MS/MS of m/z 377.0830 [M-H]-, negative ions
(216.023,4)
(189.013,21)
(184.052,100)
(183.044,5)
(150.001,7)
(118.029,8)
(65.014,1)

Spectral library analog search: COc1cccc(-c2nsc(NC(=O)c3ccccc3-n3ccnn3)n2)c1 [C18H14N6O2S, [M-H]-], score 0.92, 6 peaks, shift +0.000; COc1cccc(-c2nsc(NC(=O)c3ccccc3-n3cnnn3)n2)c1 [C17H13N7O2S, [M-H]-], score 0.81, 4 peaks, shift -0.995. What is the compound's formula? C18H14N6O2S. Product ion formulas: 216.023 C10H6N3OS-; 189.013 C9H5N2OS-; 118.029 C7H4NO-. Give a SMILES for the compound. COc1ccc(-c2nsc(NC(=O)c3ccccc3-n3ccnn3)n2)cc1. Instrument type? Bruker timsTOF Pro 2. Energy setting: 40 eV. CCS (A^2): 204.7.
